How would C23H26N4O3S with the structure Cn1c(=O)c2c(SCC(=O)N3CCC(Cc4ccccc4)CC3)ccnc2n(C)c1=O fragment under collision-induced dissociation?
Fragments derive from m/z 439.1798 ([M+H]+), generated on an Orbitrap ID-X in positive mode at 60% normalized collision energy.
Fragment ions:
222.033 999
236.049 617
176.143 202
91.054 103
179.027 97
223.041 86
192.076 53
174.127 52
117.069 41
188.143 36
82.065 32
165.011 28
56.049 26
135.055 23
129.069 23
140.016 22
